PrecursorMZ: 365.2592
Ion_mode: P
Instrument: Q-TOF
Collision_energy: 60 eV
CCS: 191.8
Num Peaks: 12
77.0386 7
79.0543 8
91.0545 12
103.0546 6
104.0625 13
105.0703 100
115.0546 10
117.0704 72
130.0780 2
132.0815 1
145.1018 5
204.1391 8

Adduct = [M+H]+
Formula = C24H32N2O
Smiles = OC1CCN(Cc2ccccc2CNCc2ccc(C3CCC3)cc2)CC1
